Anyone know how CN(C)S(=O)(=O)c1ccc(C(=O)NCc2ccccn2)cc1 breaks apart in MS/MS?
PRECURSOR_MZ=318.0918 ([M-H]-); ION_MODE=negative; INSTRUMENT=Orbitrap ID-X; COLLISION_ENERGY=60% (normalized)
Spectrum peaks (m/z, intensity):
strong (>30%): 63.9618 108.0117 139.9929
medium (5-30%): 64.9696 141.0007
weak (<5%): 133.0396
